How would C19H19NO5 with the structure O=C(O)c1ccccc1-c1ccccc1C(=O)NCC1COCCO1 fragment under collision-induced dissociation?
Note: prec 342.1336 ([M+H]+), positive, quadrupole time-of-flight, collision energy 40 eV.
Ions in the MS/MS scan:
181.0651 (100), 153.0700 (20), 99.0443 (14), 206.0604 (14), 152.0624 (4), 193.0656 (3), 82.0292 (2), 224.0714 (2)
